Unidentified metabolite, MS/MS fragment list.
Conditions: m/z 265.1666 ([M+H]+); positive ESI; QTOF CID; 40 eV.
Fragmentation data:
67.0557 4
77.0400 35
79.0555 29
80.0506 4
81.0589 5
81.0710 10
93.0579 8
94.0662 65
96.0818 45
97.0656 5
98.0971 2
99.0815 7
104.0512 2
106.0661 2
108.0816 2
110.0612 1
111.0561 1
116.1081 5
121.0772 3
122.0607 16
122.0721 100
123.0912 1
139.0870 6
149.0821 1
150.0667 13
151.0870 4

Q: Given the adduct [M+H]+, what is the neutral mass? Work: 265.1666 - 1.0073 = 264.1593 Da.
Against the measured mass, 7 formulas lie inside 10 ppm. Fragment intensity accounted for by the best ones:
C10H21FN4O3 -1.7 ppm, 62%
C13H20N4O2 +2.6 ppm, 100%
C11H25N2O3P -3.6 ppm, 55%
C12H25ClN2O2 -4.3 ppm, 34%
C8H21ClN8 +5.9 ppm, 27%
Scoring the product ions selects C13H20N4O2 (mass error +2.6 ppm, RDBE 6).
Diagnostic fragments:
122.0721 C6H8N3+, loss of C7H13NO2
122.0607 C7H8NO+, loss of C6H13N3O
96.0818 C6H10N+, loss of C7H11N3O2
94.0662 C6H8N+, loss of C7H13N3O2
79.0555 C6H7+, loss of C7H14N4O2
Compound: CC1(CNC(=O)C2CCc3[nH]nnc3C2)CCOC1; Formula: C13H20N4O2
